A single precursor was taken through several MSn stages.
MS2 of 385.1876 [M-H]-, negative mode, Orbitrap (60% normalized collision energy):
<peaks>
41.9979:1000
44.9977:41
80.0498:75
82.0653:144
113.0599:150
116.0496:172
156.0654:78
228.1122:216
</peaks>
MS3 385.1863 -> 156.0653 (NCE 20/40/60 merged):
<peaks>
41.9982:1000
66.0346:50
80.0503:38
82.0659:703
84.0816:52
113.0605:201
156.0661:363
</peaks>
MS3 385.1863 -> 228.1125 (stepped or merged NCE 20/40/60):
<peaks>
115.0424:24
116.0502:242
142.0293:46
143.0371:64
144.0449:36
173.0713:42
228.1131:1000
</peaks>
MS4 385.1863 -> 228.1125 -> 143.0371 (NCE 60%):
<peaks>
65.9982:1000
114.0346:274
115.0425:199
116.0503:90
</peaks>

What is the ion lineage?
C20H25N4O4- -(C7H11NO3)-> C13H14N3O- -(C4H9N2)-> C9H5NO-
- Candidate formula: C20H26N4O4
- What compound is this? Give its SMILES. c12ccccc1[nH]c(C(=O)N1CCN(C(=O)NC(C(=O)O)C(C)CC)CC1)c2
